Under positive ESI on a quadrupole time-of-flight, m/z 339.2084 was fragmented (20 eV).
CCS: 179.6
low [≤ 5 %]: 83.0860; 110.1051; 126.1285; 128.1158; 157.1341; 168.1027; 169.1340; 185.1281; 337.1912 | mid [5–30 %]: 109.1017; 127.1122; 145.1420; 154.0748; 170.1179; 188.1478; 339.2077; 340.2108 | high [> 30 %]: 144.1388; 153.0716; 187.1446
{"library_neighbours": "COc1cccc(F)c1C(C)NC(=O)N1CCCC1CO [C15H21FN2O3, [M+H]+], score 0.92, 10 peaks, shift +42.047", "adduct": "[M+H]+", "candidate_formulas": "C18H27FN2O3 (+1.6 ppm), C16H24F2N6 (-5.7 ppm), C18H30ClF3 (+6.8 ppm), C13H25F3N6O (-9.1 ppm), C16H35O3PS (-9.8 ppm); 29 CHNOPSFCl formulas within 10 ppm", "formula": "C18H27FN2O3", "fragments": "187.1446 C9H19N2O2+, 153.0716 C9H10FO+, 144.1388 C8H18NO+", "smiles": "COc1cccc(F)c1C(C)NC(=O)NCC1CCOC1C(C)C"}
